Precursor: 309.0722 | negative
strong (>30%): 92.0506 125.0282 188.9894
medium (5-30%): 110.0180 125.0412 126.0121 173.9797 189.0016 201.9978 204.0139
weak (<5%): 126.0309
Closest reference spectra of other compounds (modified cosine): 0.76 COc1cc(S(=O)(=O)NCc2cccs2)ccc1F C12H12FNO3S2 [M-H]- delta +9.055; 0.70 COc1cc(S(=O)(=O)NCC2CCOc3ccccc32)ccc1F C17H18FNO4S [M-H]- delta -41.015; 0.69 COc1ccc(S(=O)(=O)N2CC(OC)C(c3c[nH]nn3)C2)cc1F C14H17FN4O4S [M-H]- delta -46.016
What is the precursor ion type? [M-H]-
Composition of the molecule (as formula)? C14H15FN2O3S
What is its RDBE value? 8
Please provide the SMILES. COc1ccc(S(=O)(=O)NCCc2cccnc2)cc1F
Which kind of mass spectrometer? Bruker timsTOF Pro 2
Which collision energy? 40 eV
Collision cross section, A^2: 179.8
